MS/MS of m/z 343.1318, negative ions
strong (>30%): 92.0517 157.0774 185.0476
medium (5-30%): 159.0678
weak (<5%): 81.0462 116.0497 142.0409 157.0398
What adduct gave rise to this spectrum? [M-H]-
Formulas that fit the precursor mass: C13H21ClF4N4 (0.0 ppm), C16H25O6P (+0.6 ppm), C19H16N6O (+1.5 ppm); 71 CHNOPSFCl formulas within 10 ppm
Determine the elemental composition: C19H16N6O
Ion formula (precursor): C19H15N6O-
Which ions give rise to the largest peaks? 185.0476 C9H5N4O-; 157.0774 C10H9N2-; 92.0517 C6H6N-
From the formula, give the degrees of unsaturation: 15
SMILES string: Cc1c(C(=O)Nc2cccc(-c3nnc[nH]3)c2)cnn1-c1ccccc1
MS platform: Bruker timsTOF Pro 2
Collision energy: 40 eV
CCS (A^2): 179.5
